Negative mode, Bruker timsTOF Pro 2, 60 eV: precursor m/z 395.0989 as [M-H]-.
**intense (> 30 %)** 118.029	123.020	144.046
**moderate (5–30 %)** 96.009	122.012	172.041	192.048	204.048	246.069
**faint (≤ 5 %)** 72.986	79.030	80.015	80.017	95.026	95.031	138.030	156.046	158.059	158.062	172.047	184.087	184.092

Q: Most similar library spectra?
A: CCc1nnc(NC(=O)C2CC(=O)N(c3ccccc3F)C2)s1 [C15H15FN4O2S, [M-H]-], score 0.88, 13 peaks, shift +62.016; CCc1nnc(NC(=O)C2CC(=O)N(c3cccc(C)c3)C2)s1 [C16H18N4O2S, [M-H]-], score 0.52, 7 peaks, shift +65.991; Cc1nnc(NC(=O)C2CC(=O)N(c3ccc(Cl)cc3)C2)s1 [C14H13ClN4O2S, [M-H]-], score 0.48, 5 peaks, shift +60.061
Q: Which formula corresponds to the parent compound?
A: C20H17FN4O2S
Q: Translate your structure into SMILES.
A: c1cccc(Cc2nnc(NC(=O)C3CC(=O)N(c4ccccc4F)C3)s2)c1
Q: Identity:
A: N-(5-benzyl-1,3,4-thiadiazol-2-yl)-1-(2-fluorophenyl)-5-oxopyrrolidine-3-carboxamide
